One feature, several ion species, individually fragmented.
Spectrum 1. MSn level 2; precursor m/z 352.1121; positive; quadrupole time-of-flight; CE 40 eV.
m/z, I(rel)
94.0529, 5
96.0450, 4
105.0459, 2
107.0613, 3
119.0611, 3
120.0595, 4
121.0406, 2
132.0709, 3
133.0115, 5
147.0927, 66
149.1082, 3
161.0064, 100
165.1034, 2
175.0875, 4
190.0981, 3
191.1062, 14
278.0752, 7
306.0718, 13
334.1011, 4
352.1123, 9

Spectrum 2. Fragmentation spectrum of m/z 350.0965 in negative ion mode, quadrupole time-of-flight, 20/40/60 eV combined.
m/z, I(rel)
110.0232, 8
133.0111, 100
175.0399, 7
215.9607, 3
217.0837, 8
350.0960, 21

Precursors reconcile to 351.1048 from 352.1121 as [M+H]+, 351.1038 from 350.0965 as [M-H]-.
Molecular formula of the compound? C19H17N3O2S. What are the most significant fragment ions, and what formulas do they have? from the [M-H]- precursor, 133.0111 C8H5S-; 110.0232 C5H4NO2-. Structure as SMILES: O=C(NC1CCCN(c2cccnc2)C1=O)c1cc2ccccc2s1.
